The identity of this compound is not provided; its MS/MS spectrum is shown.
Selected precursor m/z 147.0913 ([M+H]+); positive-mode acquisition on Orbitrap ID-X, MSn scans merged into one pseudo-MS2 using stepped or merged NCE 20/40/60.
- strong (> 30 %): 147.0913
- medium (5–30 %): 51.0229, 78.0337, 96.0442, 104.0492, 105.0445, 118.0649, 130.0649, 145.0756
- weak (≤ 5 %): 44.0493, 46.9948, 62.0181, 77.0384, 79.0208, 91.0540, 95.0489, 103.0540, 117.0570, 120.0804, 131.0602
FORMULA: C9H10N2
NAME: Myosmine
SMILES: c1cncc(C2=NCCC2)c1
